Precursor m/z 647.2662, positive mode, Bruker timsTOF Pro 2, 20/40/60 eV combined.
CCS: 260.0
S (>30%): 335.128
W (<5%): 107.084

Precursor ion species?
[2M+Na]+
What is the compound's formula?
C17H17FN4O
Interpreted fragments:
335.128 C17H17FN4NaO+
Enter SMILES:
c1cc(F)cc2c1C1C(C2)C1NC(=O)NCCc1cnccn1
